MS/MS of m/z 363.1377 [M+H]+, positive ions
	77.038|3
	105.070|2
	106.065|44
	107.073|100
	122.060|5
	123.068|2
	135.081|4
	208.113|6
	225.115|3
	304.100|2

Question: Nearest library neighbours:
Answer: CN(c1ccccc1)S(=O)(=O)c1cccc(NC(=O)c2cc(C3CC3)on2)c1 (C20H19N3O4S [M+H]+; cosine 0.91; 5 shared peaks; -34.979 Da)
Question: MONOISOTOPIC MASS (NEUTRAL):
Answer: 362.1300
Question: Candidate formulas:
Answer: C18H22N2O4S (+1.1 ppm), C16H24FO6P (+2.7 ppm), C20H24Cl2N2 (-3.4 ppm); 101 CHNOPSFCl formulas within 10 ppm
Question: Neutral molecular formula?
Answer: C18H22N2O4S
Question: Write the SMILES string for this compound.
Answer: COc1ccc(CCNC(C)=O)cc1S(=O)(=O)N(C)c1ccccc1
Question: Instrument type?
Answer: Bruker timsTOF Pro 2
Question: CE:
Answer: 40 eV
Question: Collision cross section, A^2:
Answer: 172.5
